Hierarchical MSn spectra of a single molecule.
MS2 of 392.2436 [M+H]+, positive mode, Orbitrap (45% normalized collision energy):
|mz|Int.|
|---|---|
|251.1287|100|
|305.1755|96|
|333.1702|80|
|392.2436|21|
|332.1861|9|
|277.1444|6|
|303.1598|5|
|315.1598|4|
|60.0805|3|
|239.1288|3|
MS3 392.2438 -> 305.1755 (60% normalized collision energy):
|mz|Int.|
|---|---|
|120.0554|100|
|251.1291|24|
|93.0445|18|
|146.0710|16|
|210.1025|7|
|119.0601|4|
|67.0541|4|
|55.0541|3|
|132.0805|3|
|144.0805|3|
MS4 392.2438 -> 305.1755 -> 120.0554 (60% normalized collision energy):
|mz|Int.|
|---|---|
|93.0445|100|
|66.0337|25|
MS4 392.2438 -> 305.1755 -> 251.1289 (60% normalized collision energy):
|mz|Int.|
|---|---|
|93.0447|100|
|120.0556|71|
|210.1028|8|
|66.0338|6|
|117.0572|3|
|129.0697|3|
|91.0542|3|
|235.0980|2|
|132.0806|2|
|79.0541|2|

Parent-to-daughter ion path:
C23H30N5O+ -(C4H9NO)-> C19H21N4+ -(C13H15N)-> C6H6N3+
C23H30N5O+ -(C4H9NO)-> C19H21N4+ -(C4H6)-> C15H15N4+
formula: C23H29N5O
smiles: Cc1ccc(-c2cc3c(N4CCC(C(=O)NC(C)C)CC4)nccn3n2)c(C)c1
name: 1-[2-(2,4-DIMETHYLPHENYL)PYRAZOLO[1,5-A]PYRAZIN-4-YL]-N-(PROPAN-2-YL)PIPERIDINE-4-CARBOXAMIDE
